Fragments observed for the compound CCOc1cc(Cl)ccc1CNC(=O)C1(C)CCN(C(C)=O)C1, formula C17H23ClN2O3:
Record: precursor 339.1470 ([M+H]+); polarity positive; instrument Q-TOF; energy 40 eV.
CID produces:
- 77.039 (9) = C6H5+,
- 84.081 (23) = C5H10N+,
- 89.039 (5) = C7H5+,
- 103.055 (3) = C8H7+,
- 105.070 (37) = C8H9+,
- 113.015 (6) = C6H6Cl+,
- 125.016 (79) = C7H6Cl+,
- 126.092 (3) = C7H12NO+,
- 133.065 (15) = C9H9O+,
- 134.073 (22),
- 141.011 (89) = C7H6ClO+,
- 141.047 (30) = C8H10Cl+,
- 151.032 (5) = C9H8Cl+,
- 153.022 (3),
- 169.042 (100) = C9H10ClO+
CCS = 179.2
